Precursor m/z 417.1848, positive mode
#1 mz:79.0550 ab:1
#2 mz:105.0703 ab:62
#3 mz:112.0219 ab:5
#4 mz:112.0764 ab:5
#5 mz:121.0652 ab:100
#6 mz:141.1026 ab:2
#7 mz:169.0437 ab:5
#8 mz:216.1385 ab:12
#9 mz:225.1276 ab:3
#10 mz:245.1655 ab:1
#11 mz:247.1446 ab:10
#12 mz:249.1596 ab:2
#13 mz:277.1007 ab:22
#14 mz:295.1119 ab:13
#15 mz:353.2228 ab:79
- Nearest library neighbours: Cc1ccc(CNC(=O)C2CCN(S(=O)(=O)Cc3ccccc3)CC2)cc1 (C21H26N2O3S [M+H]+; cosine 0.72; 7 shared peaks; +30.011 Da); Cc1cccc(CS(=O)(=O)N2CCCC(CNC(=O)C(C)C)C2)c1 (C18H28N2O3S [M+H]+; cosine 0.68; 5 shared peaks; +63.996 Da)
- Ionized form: [M+H]+
- Based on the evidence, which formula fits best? C22H28N2O4S
- Precursor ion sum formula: C22H29N2O4S+
- Major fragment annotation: 277.1007 C14H17N2O2S+; 247.1446 C14H19N2O2+; 216.1385 C14H18NO+; 169.0437 C7H9N2OS+; 121.0652 C8H9O+; 112.0764 C6H10NO+; 112.0219 C5H6NS+; 105.0703 C8H9+
- What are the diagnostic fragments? 121.0652 = methoxybenzyl
- Please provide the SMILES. COc1ccc(CNC(=O)C2CCN(S(=O)(=O)Cc3ccccc3C)CC2)cc1
- Which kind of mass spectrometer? Bruker timsTOF Pro 2
- Collision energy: 20 eV
- Collision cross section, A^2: 199.9
